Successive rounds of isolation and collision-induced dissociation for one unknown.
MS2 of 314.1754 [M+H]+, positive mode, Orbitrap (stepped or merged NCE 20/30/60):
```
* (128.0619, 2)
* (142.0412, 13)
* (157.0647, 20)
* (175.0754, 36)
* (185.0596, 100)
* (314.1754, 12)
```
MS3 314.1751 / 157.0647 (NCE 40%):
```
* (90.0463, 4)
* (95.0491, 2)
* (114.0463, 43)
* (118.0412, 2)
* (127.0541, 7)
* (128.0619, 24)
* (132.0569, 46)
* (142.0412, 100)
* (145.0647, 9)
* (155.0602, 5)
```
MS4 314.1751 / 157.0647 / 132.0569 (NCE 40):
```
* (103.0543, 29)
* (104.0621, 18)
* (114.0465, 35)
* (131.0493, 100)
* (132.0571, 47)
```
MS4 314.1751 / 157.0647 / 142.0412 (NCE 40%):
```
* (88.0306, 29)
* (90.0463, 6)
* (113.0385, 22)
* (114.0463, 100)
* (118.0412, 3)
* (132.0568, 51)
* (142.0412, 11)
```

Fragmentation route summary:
C19H24NO3+, minus C8H15NO2 gives C11H9O+, minus C2H gives C9H8O+
C19H24NO3+, minus C8H15NO2 gives C11H9O+, minus CH3 gives C10H6O+
FORMULA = C19H23NO3
SMILES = COCC1CCN(C(=O)c2ccc3ccc(OC)cc3c2)CC1
